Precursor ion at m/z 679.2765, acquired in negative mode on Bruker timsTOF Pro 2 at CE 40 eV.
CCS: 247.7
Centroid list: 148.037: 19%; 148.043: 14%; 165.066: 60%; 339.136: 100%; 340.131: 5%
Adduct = [2M-H]-
Formula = C19H20N2O4
Fragments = 339.136 C19H19N2O4-; 165.066 C8H9N2O2-
Name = 2-[2-(3,4-dihydro-2H-1-benzopyran-6-yl)acetamido]-3-(pyridin-4-yl)propanoic acid
Smiles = O=C(Cc1ccc2c(c1)CCCO2)NC(Cc1ccncc1)C(=O)O
